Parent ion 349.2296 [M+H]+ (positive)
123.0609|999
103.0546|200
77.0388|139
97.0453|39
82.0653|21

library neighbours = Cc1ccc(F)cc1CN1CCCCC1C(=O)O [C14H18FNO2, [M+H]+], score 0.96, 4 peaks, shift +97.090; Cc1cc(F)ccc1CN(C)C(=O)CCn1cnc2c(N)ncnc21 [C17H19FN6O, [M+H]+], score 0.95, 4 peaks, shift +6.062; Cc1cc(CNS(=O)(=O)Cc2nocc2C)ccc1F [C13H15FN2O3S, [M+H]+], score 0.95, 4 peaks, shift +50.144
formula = C20H29FN2O2
smiles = Cc1cc(F)ccc1CN1CCC(C(=O)N2CC(C)OC(C)C2)CC1
instrument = Bruker timsTOF Pro 2
collision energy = 60 eV
ccs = 188.1
